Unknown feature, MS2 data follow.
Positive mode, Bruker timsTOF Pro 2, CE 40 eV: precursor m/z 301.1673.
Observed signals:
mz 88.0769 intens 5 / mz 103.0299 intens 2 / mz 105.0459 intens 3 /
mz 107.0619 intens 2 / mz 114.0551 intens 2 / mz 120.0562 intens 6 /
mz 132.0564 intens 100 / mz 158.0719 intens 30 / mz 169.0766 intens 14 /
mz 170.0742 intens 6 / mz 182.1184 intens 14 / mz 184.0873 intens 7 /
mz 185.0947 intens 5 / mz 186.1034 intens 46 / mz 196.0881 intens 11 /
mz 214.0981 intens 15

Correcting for [M+H]+, the parent compound comes out at 301.1673 - 1.0073 = 300.1600 Da.
25 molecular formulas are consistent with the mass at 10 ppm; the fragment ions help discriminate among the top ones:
C14H25N2O3P -0.9 ppm, 54%
C16H20N4O2 +4.7 ppm, 98%
C8H24N6O4S +6.8 ppm, 50%
C11H18F2N8 -7.4 ppm, 58%
C9H17FN10O +9.8 ppm, 89%
Fragment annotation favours C16H20N4O2, with a +4.7 ppm error and RDBE of 9.
Fragments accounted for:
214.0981 C12H12N3O+, loss of morpholine (C4H9NO)
186.1034 C11H12N3+, loss of C5H9NO2
182.1184 C10H16NO2+, loss of C6H5N3
158.0719 C9H8N3+, loss of C7H13NO2
132.0564 C7H6N3+, loss of C9H15NO2
Candidate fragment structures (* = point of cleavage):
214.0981 *C(=O)C1CCN(c2ncccc2C#N)CC1
186.1034 *C1CCN(c2ncccc2C#N)CC1
182.1184 *CCC(CC*)C(=O)N1CCOCC1
It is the C16H20N4O2 compound drawn as N#Cc1cccnc1N1CCC(C(=O)N2CCOCC2)CC1.
